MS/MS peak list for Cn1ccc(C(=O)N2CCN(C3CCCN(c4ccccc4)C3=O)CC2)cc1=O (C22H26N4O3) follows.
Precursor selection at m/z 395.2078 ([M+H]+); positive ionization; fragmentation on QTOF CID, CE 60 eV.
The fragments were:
STRONG (> 30 %) | 80.0496 [C5H6N+], 108.0453 [C6H6NO+], 136.0399 [C7H6NO2+], 146.0969 [C10H12N+]
MEDIUM (5–30 %) | 77.0387 [C6H5+], 104.0493 [C7H6N+], 106.0655 [C7H8N+], 130.0659 [C9H8N+], 131.0728 [C9H9N+], 144.0817 [C10H10N+], 160.0637 [C9H8N2O+], 161.0712 [C9H9N2O+], 162.0565 [C9H8NO2+], 179.0822 [C9H11N2O2+], 187.0871 [C11H11N2O+], 205.0977 [C11H13N2O2+]
CCS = 205.9
